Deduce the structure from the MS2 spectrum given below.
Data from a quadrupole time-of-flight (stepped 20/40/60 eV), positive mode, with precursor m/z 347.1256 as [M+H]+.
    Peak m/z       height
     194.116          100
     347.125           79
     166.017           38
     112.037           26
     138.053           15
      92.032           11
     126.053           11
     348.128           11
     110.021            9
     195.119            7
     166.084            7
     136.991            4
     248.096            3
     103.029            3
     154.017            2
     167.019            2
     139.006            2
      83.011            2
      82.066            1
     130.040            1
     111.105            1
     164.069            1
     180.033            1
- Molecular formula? C15H18ClF3N4
- Name: 5-chloro-6-({2-[1-(2,2,2-trifluoroethyl)piperidin-4-yl]ethyl}amino)pyridine-3-carbonitrile
- SMILES: N#Cc1cnc(NCCC2CCN(CC(F)(F)F)CC2)c(Cl)c1
